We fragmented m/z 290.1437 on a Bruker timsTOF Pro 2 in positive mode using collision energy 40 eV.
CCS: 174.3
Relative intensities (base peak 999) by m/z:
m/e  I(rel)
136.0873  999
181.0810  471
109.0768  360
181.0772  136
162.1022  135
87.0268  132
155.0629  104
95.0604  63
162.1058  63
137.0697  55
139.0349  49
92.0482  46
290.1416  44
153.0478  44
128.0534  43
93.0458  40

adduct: [M+H]+
neutral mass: 289.1361
formula: C14H19N5S
fragments: 181.0810 C9H13N2S+; 162.1022 C9H12N3+; 155.0629 C7H11N2S+; 153.0478 C7H9N2S+; 136.0873 C7H10N3+; 95.0604 C5H7N2+; 93.0458 C5H5N2+
rdbe: 8
groups: piperazine, thiazole, pyrimidine
name: 4-[4-(4,5-dimethyl-1,3-thiazol-2-yl)piperazin-1-yl]-6-methylpyrimidine
smiles: Cc1cc(N2CCN(c3nc(C)c(C)s3)CC2)ncn1
